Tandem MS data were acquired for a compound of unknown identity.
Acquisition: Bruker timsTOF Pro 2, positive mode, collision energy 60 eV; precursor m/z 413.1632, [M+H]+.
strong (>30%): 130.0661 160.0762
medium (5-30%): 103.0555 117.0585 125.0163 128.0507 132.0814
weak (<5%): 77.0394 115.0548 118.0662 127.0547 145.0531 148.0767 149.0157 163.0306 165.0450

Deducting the [M+H]+ adduct from the precursor gives 413.1632 - 1.0073 = 412.1559 Da.
Mass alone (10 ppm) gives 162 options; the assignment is C23H25ClN2O3, error +1.3 ppm, RDBE 12.
Diagnostic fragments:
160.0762 C10H10NO+, loss of C13H16ClNO2
132.0814 C9H10N+, loss of C14H16ClNO3
130.0661 C9H8N+, loss of C14H18ClNO3; indolylmethyl (quinolinium)
128.0507 C9H6N+, loss of C14H20ClNO3
125.0163 C7H6Cl+, loss of C16H20N2O3; chlorobenzyl
117.0585 C8H7N+, loss of C15H19ClNO3
103.0555 C8H7+, loss of C15H19ClN2O3
Taken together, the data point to C1CC(CNC(=O)Cc2c[nH]c3cccc(OC)c23)(c2ccc(Cl)cc2)CCO1 (C23H25ClN2O3).
